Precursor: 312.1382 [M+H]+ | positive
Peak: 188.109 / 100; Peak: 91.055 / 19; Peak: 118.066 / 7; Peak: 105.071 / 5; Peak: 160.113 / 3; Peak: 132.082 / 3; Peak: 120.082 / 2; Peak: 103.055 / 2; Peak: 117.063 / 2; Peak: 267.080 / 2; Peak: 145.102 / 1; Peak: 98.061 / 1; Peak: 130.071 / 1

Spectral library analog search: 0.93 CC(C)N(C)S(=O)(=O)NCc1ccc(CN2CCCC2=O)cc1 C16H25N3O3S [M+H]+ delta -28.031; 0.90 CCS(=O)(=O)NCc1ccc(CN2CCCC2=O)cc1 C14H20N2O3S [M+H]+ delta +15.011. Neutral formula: C14H21N3O3S. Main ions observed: 188.109 C12H14NO+, 118.066 C8H8N+, 91.055 C7H7+. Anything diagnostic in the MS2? 91.055 = benzyl/tropylium. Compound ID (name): 1-[(4-{[(dimethylsulfamoyl)amino]methyl}phenyl)methyl]pyrrolidin-2-one. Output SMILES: CN(C)S(=O)(=O)NCc1ccc(CN2CCCC2=O)cc1. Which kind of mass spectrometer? Bruker timsTOF Pro 2. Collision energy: 20/40/60 eV combined. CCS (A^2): 162.6.
